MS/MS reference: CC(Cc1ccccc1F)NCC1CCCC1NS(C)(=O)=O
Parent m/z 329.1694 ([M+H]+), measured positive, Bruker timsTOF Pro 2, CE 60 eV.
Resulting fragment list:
- <5%: 98.0971,79.0550
- 5-30%: 83.0300,81.0708
- >30%: 109.0455
Collision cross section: 173.2
